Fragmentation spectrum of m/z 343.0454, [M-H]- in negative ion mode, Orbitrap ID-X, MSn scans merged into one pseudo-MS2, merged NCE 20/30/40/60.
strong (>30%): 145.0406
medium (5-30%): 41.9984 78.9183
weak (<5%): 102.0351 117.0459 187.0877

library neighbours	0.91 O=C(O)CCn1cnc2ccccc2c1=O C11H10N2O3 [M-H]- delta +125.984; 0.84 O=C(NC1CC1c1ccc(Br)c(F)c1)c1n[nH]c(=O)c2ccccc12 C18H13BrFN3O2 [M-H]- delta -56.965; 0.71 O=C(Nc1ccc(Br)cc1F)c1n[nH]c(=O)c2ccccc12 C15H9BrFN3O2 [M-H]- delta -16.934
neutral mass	344.0524
formula	C17H17BrN2O
precursor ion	C17H16BrN2O-
smiles	CCCN1C(=O)c2ccccc2NC1c1ccc(Br)cc1
